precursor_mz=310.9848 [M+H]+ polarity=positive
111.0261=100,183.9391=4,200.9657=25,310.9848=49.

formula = C12H11BrN2OS
smiles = O=C(NCCc1cccs1)c1cncc(Br)c1
instrument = Orbitrap ID-X
collision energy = NCE 20
